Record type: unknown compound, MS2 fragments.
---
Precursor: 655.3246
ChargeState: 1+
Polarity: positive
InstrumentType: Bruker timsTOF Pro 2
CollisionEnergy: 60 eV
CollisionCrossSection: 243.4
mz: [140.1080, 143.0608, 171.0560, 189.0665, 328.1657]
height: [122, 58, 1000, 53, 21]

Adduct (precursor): [2M+H]+. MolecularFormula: C18H21N3O3. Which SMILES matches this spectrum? O=C(O)CCC1CCCCN1C(=O)c1cccc(-n2cccn2)c1. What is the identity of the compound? 3-{1-[3-(1H-pyrazol-1-yl)benzoyl]piperidin-2-yl}propanoic acid.
